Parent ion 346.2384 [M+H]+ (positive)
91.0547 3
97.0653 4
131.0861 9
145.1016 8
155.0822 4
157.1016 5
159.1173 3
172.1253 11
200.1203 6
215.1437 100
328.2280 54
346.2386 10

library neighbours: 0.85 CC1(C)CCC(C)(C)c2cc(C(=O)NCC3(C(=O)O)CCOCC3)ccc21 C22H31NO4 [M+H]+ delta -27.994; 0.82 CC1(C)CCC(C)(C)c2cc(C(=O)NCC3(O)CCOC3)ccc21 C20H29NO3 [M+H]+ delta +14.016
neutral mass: 345.2304
formula: C21H31NO3
fragments: 328.2280 C21H30NO2+; 215.1437 C15H19O+; 200.1203 C14H16O+; 172.1253 C13H16+; 157.1016 C12H13+; 145.1016 C11H13+; 131.0861 C10H11+; 97.0653 C6H9O+
smiles: CC1(C)CCC(C)(C)c2cc(C(=O)NCC3(O)CCOCC3)ccc21
instrument: Bruker timsTOF Pro 2
collision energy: stepped 20/40/60 eV
ccs: 195.2
